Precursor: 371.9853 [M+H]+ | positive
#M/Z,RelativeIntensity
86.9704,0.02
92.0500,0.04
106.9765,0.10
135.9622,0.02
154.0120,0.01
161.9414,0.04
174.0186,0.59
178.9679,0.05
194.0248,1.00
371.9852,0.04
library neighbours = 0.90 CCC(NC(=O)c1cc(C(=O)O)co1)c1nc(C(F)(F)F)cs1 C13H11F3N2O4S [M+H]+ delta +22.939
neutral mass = 370.9777
formula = C11H9ClF3N3O2S2
fragments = 194.0248 C7H7F3NS+, 178.9679 C4H4ClN2O2S+, 174.0186 C7H6F2NS+, 161.9414 C4HClNO2S+
rdbe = 7
smiles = N(C(=O)c1snc(O)c1Cl)C(C)(C)c1nc(C(F)(F)F)cs1
instrument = Bruker timsTOF Pro 2
collision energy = stepped 20/40/60 eV
ccs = 173.8
